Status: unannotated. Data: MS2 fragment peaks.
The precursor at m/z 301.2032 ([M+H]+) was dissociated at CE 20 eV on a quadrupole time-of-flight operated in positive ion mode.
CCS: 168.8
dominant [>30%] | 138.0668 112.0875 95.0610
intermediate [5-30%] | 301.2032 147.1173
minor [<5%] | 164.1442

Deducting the [M+H]+ adduct from the precursor gives 301.2032 - 1.0073 = 300.1959 Da.
We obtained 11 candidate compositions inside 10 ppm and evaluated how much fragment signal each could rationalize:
C14H25FN4O2 -0.8 ppm, 100%
C17H24N4O +3.0 ppm, 100%
C10H21FN10 +8.2 ppm, 59%
C14H28N4OS -8.2 ppm, 100%
Fragment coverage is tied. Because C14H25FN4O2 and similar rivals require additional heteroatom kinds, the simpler C17H24N4O is chosen (+3.0 ppm; RDBE 8).
Explained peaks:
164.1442 C11H18N+, loss of C6H7N3O
147.1173 C11H15+, loss of C6H10N4O
138.0668 C6H8N3O+, loss of C11H17N
112.0875 C5H10N3+, loss of C12H15NO
95.0610 C5H7N2+, loss of C12H18N2O
Hit: 1-[1-(3,5-dimethylphenyl)propan-2-yl]-3-[(1-methyl-1H-imidazol-2-yl)methyl]urea, C17H24N4O, Cc1cc(C)cc(CC(C)NC(=O)NCc2nccn2C)c1
